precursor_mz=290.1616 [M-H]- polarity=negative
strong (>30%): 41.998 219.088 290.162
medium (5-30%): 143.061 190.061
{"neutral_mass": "291.1695", "formula": "C14H21N5O2", "precursor_ion": "C14H20N5O2-", "fragments": "219.088 C10H11N4O2-, 190.061 C9H8N3O2-, 41.998 CNO-", "rdbe": "7", "smiles": "CN(C)C(=O)c1cc(NC(=O)N2CC(N(C)C)C2)ccn1", "instrument": "Orbitrap ID-X", "collision_energy": "NCE 30%"}
